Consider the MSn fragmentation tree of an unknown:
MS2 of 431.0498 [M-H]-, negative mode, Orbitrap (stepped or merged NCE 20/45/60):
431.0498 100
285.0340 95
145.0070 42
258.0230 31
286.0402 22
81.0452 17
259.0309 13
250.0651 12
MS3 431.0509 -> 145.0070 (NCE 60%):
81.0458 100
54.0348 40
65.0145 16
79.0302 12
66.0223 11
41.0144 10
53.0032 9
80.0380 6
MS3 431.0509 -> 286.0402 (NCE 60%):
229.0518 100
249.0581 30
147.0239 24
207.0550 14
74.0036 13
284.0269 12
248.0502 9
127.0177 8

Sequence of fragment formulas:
C18H13ClFN6O2S- -(C14H8ClFN4)-> C4H5N2O2S-
C18H13ClFN6O2S- -(C6H5ClFN)-> C12H8N5O2S-
From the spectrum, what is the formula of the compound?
C18H14ClFN6O2S
Please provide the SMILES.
Cn1cc(S(=O)(=O)Nc2nc3ccccc3nc2Nc2ccc(F)c(Cl)c2)cn1
